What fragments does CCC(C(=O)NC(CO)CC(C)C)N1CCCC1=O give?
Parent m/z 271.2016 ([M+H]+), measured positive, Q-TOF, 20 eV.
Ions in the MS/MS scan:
MZ = 126.0920 rel = 1.00 ann = C7H12NO+
MZ = 253.1904 rel = 0.32 ann = C14H25N2O2+
MZ = 154.0864 rel = 0.21 ann = C8H12NO2+
MZ = 83.0857 rel = 0.10 ann = C6H11+
MZ = 100.1140 rel = 0.10 ann = C6H14N+
MZ = 271.1992 rel = 0.04
MZ = 154.0976 rel = 0.03 ann = C9H14O2+
CCS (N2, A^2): 165.5
